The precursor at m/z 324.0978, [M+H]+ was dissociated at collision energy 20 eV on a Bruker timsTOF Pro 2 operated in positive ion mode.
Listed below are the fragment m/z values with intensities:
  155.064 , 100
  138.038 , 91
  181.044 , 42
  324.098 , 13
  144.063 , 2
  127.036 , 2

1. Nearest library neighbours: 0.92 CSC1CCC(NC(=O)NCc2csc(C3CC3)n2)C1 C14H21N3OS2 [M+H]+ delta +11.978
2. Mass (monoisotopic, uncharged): 323.0904
3. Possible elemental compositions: C9H14F5N3O4 (+0.2 ppm), C15H15F2N3OS (+0.4 ppm), C12H16F3N3O2S (-3.1 ppm), C18H14FN3S (+4.0 ppm), C11H21ClF3NO2S (-8.8 ppm); 66 CHNOPSFCl formulas within 10 ppm
4. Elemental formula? C15H15F2N3OS
5. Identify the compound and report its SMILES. O=C(NCc1csc(C2CC2)n1)NCc1cc(F)ccc1F
